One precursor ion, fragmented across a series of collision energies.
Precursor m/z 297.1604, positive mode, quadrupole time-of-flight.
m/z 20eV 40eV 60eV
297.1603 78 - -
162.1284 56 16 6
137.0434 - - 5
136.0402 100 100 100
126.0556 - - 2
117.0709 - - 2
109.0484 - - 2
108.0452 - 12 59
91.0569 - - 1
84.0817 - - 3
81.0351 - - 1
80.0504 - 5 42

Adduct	[M+H]+
Fragments	162.1284 C11H16N+; 136.0402 C7H6NO2+; 108.0452 C6H6NO+; 80.0504 C5H6N+
Formula	C18H20N2O2
Smiles	Cc1ccc(C(=O)N2CCC(c3ccccc3)CC2)c(=O)[nH]1
Name	6-methyl-3-(4-phenylpiperidine-1-carbonyl)-1,2-dihydropyridin-2-one
